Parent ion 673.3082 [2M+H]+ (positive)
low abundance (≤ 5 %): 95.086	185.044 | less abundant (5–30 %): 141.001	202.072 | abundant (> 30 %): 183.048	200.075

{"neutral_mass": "336.1508", "formula": "C17H24N2O3S", "precursor_ion": "C34H49N4O6S2+", "rdbe": "7", "groups": "sulfone; urea; benzene ring", "smiles": "O=C(NCCCS(=O)(=O)c1ccccc1)NC1CC2CCC1C2", "instrument": "Bruker timsTOF Pro 2", "collision_energy": "60 eV", "ccs": "266.7"}
